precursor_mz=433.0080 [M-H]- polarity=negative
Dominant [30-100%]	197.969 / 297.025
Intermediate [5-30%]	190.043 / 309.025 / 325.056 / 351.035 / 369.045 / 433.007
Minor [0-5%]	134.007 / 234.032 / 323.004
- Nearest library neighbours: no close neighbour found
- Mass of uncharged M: 434.0162
- Top-ranked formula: C19H15ClN2O4S2
- Which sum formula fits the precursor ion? C19H14ClN2O4S2-
- Formula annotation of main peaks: 234.032 C12H9ClNO2-; 197.969 C7H4NO2S2-; 190.043 C11H9ClN-
- Any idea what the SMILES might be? O=C(O)CCCc1cc2cc(Cl)ccc2n1S(=O)(=O)c1ccc2ncsc2c1
- Exam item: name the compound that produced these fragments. Lanifibranor
- Instrument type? Orbitrap ID-X
- Which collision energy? NCE 20%
